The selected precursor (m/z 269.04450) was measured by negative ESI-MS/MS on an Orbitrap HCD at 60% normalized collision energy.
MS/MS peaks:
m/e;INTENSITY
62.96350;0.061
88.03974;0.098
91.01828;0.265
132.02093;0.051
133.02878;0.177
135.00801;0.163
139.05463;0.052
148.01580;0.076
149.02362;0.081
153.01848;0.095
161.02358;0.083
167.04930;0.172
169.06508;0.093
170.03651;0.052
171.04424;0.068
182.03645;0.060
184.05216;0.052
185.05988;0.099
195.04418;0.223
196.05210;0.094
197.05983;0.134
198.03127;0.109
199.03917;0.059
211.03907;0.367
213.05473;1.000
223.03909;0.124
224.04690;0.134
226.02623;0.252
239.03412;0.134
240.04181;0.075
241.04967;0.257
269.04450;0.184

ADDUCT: [M-H]-
NEUTRAL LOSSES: CO (carbon monoxide) to 241.04967
FORMULA: C15H10O5
SMILES: c1c(-c2coc3cc(O)ccc3c2=O)ccc(O)c1O
NAME: 3',4',7-Trihydroxyisoflavone
MAIN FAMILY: Fabaceae
